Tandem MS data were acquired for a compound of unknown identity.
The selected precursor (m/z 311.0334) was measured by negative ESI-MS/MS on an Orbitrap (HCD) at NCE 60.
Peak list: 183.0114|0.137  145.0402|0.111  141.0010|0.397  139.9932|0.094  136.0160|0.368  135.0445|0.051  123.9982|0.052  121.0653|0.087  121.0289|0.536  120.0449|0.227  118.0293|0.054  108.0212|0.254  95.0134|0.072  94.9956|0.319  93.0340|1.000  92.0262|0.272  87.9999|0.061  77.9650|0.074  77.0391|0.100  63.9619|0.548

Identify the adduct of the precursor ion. [M-H]-. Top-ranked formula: C12H12N2O6S. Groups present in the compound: carboxylic acid; sulfonamide; benzene ring. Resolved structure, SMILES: O=S(=O)(Nc1cnoc1)c1ccc(OCC)c(C(=O)O)c1.
